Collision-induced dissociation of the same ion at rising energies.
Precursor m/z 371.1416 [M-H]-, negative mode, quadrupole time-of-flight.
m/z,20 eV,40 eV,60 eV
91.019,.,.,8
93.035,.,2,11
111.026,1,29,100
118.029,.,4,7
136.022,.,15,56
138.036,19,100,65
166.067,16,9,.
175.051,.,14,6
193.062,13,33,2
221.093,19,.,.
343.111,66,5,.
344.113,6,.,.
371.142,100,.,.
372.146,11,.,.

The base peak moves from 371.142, C20H20FN2O4-, at the lowest energy to 111.026, C6H4FO-, at the highest.
- What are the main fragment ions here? 343.111 C18H16FN2O4-, 221.093 C11H13N2O3-, 193.062 C9H9N2O3-, 175.051 C9H7N2O2-, 166.067 C9H9FNO-, 138.036 C7H5FNO-, 136.022 C7H3FNO-, 111.026 C6H4FO-
- Determine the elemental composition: C20H21FN2O4
- Propose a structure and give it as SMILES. CCOc1ccccc1C(=O)NCC(=O)NC1CCOc2c(F)cccc21
